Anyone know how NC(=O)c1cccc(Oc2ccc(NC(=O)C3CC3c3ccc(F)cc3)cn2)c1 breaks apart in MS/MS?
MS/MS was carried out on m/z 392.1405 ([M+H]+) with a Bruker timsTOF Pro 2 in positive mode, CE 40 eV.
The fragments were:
+++ above 30% of base peak | 185.0717 279.0938 319.1254 [C20H16FN2O+] 347.1202 [C21H16FN2O2+] 375.1153 [C22H16FN2O3+]
++ 5-30% | 135.0613 [C9H8F+] 159.0588 163.0560 [C10H8FO+] 187.0873 213.0672 304.1135 349.1361 [C21H18FN2O2+]
CCS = 209.7
